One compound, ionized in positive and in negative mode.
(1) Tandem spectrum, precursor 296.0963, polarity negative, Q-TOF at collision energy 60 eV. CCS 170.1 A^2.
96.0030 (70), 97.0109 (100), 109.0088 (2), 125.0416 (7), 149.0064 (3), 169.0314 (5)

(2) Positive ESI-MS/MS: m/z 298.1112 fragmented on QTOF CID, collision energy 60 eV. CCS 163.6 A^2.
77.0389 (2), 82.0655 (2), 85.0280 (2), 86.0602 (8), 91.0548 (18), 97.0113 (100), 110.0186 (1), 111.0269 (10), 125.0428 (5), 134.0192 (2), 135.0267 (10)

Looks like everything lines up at 297.1036 from 296.0963 as [M-H]-; 297.1039 from 298.1112 as [M+H]+ neutral.
{"formula": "C14H19NO4S", "fragments": "from the [M-H]- precursor, 125.0416 C7H9S-, 97.0109 C5H5S-, 96.0030 C5H4S-", "smiles": "C1COC(CC(=O)O)CN1C(=O)CCCc1cccs1", "name": "2-{4-[4-(thiophen-2-yl)butanoyl]morpholin-2-yl}acetic acid"}
